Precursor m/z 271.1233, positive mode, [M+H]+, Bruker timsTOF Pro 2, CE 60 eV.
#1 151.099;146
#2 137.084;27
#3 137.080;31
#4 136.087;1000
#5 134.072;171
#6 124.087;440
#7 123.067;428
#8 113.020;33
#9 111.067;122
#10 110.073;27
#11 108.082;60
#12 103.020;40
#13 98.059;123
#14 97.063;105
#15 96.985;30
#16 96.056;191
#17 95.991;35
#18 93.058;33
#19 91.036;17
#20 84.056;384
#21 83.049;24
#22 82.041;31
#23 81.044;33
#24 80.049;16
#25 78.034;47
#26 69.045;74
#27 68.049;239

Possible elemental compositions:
C8H19FN4O3S (-0.6 ppm), C11H18N4O2S (+3.6 ppm), C12H19N2O3P (+10.0 ppm); 25 CHNOPSFCl formulas within 10 ppm
What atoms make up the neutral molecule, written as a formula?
C11H18N4O2S
Give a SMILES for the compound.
CC1(S(=O)(=O)NC2CCCn3nc(C)nc32)CC1
